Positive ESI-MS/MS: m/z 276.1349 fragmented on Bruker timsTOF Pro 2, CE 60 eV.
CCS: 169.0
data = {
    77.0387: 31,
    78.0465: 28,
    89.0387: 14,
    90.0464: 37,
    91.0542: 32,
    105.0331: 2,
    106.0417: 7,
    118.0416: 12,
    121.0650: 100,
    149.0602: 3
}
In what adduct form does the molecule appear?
[M+H]+
Suggest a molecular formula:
C14H17N3O3
Proposed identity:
methyl 4-({[5-(propan-2-yl)-1,3,4-oxadiazol-2-yl]amino}methyl)benzoate
Structure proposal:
COC(=O)c1ccc(CNc2nnc(C(C)C)o2)cc1
